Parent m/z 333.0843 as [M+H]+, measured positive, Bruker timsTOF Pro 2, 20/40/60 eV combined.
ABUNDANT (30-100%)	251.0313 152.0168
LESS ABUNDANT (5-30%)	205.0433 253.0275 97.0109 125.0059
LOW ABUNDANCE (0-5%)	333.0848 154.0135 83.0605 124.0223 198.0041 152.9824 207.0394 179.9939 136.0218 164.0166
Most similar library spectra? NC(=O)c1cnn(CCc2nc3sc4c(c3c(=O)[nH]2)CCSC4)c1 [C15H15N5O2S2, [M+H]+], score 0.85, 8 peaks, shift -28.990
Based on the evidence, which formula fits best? C15H16N4OS2
What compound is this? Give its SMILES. Cc1cnn(CCc2nc3sc4c(c3c(=O)[nH]2)CCSC4)c1
